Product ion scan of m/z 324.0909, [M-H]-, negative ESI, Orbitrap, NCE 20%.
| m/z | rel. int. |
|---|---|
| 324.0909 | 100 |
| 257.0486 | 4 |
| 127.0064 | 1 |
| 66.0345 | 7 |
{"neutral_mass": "325.0982", "formula": "C18H16ClN3O", "fragments": "257.0486 C14H10ClN2O-, 66.0345 C4H4N-", "smiles": "O=C(CC(c1ccccc1)n1cccc1)Nc1ccc(Cl)nc1", "name": "EiM08-39230"}
